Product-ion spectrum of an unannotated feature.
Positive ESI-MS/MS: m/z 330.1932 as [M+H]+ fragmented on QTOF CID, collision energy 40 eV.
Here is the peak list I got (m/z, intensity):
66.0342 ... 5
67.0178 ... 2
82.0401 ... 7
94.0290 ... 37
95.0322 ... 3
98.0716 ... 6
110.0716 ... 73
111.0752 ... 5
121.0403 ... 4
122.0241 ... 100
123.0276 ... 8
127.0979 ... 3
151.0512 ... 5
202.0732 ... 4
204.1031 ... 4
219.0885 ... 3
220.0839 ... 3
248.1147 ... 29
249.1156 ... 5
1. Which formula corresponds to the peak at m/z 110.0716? C5H8N3+
2. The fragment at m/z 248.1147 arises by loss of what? C6H10
3. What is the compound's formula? C17H23N5O2
4. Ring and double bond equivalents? 9
5. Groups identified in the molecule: amide; pyridine
6. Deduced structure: CCn1cnnc1CNC(=O)c1ccnc(OC2CCCCC2)c1
